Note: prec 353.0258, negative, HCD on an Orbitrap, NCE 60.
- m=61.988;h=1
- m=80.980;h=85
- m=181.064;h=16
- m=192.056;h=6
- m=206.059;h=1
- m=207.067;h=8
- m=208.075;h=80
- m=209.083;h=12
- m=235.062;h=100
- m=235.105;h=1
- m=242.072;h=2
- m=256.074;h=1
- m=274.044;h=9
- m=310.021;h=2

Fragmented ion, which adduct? [M-H]-. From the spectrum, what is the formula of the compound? C17H11ClN4OS. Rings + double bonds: 14. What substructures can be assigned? amide, benzene ring, pyridine, thiophene, imidazole, aryl chloride. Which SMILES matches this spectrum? O=C(Nc1ccc(-c2nc3ccncc3[nH]2)cc1)c1csc(Cl)c1.
